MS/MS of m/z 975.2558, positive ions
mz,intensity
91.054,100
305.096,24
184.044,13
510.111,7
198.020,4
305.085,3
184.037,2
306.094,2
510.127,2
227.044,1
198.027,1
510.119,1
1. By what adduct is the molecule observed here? [2M+H]+
2. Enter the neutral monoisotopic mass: 487.1236
3. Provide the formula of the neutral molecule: C23H25N3O5S2
4. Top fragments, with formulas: 91.054 C7H7+
5. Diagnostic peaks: 91.054 = benzyl/tropylium
6. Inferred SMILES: c1(CNS(=O)(=O)c2ccc(C)c(C(=O)NC(C)c3ccc(S(N)(=O)=O)cc3)c2)ccccc1
7. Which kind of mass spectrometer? Bruker timsTOF Pro 2
8. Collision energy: 60 eV
9. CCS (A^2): 285.4
